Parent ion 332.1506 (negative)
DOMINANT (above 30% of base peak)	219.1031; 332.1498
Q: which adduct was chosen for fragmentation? [M-H]-
Which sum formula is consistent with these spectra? C18H23NO5
Fragment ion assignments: 219.1031 C13H15O3-
Structure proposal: c1c(OC2CCCCC2)cccc1C(=O)N1CCOCC1C(=O)O
MS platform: Bruker timsTOF Pro 2
CE: 20 eV
CCS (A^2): 179.5
